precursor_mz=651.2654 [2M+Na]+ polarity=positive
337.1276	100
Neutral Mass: 314.1379
Formula: C16H18N4O3
Precursor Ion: C32H36N8NaO6+
Instrument: Bruker timsTOF Pro 2
Collision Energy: 20/40/60 eV combined
Ccs: 235.0
